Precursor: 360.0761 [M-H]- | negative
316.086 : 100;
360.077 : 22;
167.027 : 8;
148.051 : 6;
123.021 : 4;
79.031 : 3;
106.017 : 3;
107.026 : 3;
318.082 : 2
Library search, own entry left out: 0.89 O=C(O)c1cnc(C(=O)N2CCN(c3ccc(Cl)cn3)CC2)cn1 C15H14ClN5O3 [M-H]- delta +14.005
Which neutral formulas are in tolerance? C17H16ClN3O4 (+1.2 ppm), C11H22F2N3O2PS2 (-7.0 ppm), C11H21Cl2N3O6 (+7.3 ppm); 115 CHNOPSFCl formulas within 10 ppm
Anyone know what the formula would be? C17H16ClN3O4
Name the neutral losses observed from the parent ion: CO2 (carbon dioxide) to 316.086
Molecule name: rac-5-[(2R,3R)-2-(3-chlorophenyl)-3-methylmorpholine-4-carbonyl]pyrazine-2-carboxylic acid
Report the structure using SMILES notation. c1(C2OCCN(C(=O)c3cnc(C(=O)O)cn3)C2C)cccc(Cl)c1
MS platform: Bruker timsTOF Pro 2
CE: stepped 20/40/60 eV
CCS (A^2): 191.0
